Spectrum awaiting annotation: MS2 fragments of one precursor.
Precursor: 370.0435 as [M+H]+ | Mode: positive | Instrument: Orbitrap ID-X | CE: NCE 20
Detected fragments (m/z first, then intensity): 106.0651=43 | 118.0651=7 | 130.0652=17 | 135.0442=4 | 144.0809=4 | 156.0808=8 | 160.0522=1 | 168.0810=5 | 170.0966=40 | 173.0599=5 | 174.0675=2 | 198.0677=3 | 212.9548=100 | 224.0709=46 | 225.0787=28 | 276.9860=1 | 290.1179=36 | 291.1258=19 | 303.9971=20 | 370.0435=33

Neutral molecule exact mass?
369.0364
Annotated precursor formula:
C19H17BrNO2+
For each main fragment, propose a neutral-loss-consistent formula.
290.1179 C19H16NO2+, 224.0709 C14H10NO2+, 212.9548 C8H6BrO2+, 170.0966 C12H12N+, 106.0651 C7H8N+
Fragment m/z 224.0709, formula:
C14H10NO2+
Which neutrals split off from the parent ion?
BrH (hydrogen bromide) to 290.1179
Assigned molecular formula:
C19H16BrNO2
What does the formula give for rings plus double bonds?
12
What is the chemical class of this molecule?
Organoheterocyclic compounds > Quinolines and derivatives > Hydroquinolines
Anyone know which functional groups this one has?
aniline nitrogen; benzene ring; aryl bromide
Structure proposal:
Brc1cc2c(cc1C1Nc3ccccc3C3C=CCC31)OCO2
